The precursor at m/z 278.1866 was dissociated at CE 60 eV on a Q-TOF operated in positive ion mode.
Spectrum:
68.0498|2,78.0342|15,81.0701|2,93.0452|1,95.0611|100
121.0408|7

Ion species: [M+H]+
Precursor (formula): C15H24N3O2+
Which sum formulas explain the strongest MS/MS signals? 121.0408 C6H5N2O+, 95.0611 C5H7N2+, 78.0342 C5H4N+
Neutral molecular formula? C15H23N3O2
Annotated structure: C1CCCCC1C(C)(CO)NC(=O)Nc1ccncc1
